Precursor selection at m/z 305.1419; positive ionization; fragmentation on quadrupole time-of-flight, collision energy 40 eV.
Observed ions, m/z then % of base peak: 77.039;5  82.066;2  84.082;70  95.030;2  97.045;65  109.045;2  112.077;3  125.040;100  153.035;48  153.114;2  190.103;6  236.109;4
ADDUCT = [M+H]+
FRAGMENTS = 236.109 C13H15FNO2+; 190.103 C12H13FN+; 153.035 C8H6FO2+; 125.040 C7H6FO+; 97.045 C6H6F+; 84.082 C5H10N+
FORMULA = C15H17FN4O2
GROUPS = carboxylic acid, tertiary amine, benzene ring, piperidine, aryl fluoride
SMILES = Fc1ccc(C(C(=O)O)N2CCCC(n3cncn3)C2)cc1
